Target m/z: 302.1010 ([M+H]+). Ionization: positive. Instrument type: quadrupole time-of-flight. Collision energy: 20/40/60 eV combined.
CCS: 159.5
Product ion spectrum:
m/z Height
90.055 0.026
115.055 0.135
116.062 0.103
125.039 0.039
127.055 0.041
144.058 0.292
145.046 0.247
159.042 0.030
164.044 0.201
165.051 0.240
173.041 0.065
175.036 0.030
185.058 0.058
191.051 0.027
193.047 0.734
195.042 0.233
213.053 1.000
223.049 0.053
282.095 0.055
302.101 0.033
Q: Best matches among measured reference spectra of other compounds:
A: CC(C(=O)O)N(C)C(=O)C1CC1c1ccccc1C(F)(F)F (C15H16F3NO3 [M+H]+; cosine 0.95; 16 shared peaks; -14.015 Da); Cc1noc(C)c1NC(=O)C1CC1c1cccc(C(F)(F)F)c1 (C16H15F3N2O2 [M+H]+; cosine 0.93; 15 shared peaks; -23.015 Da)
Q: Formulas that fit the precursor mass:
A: C11H15F4NO4 (0.0 ppm), C14H14F3NO3 (+3.8 ppm), C7H11F4N7O2 (+8.9 ppm); 44 CHNOPSFCl formulas within 10 ppm
Q: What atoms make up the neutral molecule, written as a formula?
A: C14H14F3NO3
Q: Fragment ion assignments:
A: 213.053 C11H8F3O+, 195.042 C11H6F3+, 193.047 C11H7F2O+, 165.051 C10H7F2+, 115.055 C9H7+
Q: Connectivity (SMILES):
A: CN(CC(=O)O)C(=O)C1CC1c1ccccc1C(F)(F)F
